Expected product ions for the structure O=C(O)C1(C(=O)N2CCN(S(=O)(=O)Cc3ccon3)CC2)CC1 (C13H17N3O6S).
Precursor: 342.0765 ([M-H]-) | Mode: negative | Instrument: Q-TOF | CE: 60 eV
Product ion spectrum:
63.962 15 O2S-
64.969 12 HO2S-
68.013 25 C3H2NO-
80.013 8 C4H2NO-
83.050 17 C5H7O-
84.045 22 C4H6NO-
98.060 100 C5H8NO-
110.061 64 C6H8NO-
151.087 13 C8H11N2O-
153.102 3 C8H13N2O-
Collision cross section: 171.7
